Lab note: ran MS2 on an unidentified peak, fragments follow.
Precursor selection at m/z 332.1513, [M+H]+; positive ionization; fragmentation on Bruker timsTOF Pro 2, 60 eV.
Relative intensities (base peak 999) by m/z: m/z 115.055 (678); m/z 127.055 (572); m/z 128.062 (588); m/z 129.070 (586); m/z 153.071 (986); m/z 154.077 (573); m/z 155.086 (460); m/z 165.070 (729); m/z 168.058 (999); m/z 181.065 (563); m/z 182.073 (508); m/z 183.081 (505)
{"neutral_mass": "331.1433", "precursor_ion": "C19H18N5O+", "fragments": "165.070 C13H9+, 154.077 C12H10+, 153.071 C12H9+", "formula": "C19H17N5O", "rdbe": "14", "groups": "aniline nitrogen, benzene ring, pyrimidine", "smiles": "Cc1cc(NCc2cccc(Oc3ccccc3)c2)n2ncnc2n1"}
